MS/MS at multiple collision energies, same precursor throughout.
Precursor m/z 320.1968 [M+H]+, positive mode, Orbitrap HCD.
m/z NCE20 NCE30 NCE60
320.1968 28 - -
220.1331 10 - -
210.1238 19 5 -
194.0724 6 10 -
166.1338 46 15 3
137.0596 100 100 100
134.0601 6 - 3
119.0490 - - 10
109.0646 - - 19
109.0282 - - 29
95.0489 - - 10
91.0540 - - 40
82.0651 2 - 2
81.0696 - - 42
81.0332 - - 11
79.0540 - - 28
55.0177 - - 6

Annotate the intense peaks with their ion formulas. 220.1331 C13H18NO2+; 210.1238 C10H16N3O2+; 166.1338 C9H16N3+; 137.0596 C8H9O2+; 119.0490 C8H7O+; 109.0646 C7H9O+; 109.0282 C6H5O2+; 91.0540 C7H7+
Top-ranked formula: C17H25N3O3
Structure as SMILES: CCCc1occc1C(=O)N1CCC(N2CCCNC2=O)CC1
